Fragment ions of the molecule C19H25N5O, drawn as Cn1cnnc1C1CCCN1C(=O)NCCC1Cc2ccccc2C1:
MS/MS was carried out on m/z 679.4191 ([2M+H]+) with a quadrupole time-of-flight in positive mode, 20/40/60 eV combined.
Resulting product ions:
strong (>30%): 340.214 [C19H26N5O+]
medium (5-30%): 84.057 [C3H6N3+] 153.114 [C7H13N4+]
weak (<5%): 70.067 [C4H8N+]
Ion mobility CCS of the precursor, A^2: 252.3
